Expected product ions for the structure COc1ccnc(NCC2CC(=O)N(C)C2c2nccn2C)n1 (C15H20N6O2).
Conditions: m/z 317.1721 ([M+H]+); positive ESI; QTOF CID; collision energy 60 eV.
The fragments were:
m/z (Th),Abundance,ion
69.045,163,C3H5N2+
70.029,46,C3H4NO+
81.045,68,C4H5N2+
82.029,125,C4H4NO+
82.065,437,C5H8N+
83.061,249,C4H7N2+
94.040,35,C4H4N3+
106.053,72,C6H6N2+
107.061,78,C6H7N2+
109.040,999,C5H5N2O+
110.060,878,C6H8NO+
121.076,588,C7H9N2+
126.067,186,C5H8N3O+
133.076,119,C8H9N2+
138.067,485,C6H8N3O+
149.071,50,C8H9N2O+
CCS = 172.9
